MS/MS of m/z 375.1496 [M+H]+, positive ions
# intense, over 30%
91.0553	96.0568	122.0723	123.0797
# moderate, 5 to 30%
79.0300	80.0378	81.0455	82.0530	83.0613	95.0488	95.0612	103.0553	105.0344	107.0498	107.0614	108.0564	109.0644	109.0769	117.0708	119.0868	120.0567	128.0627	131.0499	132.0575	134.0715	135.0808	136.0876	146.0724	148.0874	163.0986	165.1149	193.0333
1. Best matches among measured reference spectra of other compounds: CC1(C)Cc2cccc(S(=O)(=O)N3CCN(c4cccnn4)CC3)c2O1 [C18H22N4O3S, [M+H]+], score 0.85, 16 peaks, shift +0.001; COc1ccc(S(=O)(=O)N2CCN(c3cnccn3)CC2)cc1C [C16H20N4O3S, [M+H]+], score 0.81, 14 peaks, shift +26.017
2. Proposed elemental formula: C18H22N4O3S
3. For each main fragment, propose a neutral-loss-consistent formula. 122.0723 C6H8N3+; 120.0567 C6H6N3+; 108.0564 C5H6N3+; 96.0568 C4H6N3+; 91.0553 C7H7+
4. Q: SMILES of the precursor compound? CC1(C)Cc2cccc(S(=O)(=O)N3CCN(c4cnccn4)CC3)c2O1
5. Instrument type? Bruker timsTOF Pro 2
6. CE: 60 eV
7. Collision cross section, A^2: 186.9
